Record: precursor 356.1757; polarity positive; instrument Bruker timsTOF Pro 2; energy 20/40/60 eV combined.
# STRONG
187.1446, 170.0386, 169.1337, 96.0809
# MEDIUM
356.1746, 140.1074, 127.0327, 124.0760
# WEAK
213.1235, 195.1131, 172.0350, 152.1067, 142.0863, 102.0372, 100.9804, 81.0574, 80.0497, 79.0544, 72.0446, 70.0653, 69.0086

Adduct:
[M+H]+
Label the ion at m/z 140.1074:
C8H14NO+
Which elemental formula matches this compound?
C15H25N5O3S
Rings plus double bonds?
6
Predicted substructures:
amide, alcohol, urea, piperidine
Resolved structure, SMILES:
CCCc1nnc(NC(=O)N2CCCC(O)(CC(=O)N(C)C)C2)s1
